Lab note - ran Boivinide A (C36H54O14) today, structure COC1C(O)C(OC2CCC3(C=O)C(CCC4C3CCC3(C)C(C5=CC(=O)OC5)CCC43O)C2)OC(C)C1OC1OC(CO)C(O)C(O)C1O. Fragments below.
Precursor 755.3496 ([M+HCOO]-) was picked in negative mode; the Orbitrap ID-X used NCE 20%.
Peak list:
strong (>30%): 71.0135 [C3H3O2-] 89.0241 [C3H5O3-] 101.0241 [C4H5O3-] 161.0451 [C6H9O5-] 179.0556 [C6H11O6-]
medium (5-30%): 59.0135 [C2H3O2-] 73.0290 [C3H5O2-] 85.0293 [C4H5O2-] 99.0085 [C4H3O3-] 113.0242 [C5H5O3-] 119.0347 [C4H7O4-] 127.0394 [C6H7O3-] 141.0189 [C6H5O4-] 143.0346 [C6H7O4-] 145.0502 [C6H9O4-] 159.0294 [C6H7O5-] 547.2889 [C30H43O9-] 709.3401 [C36H53O14-] 755.3480
weak (<5%): 131.0345 [C5H7O4-]
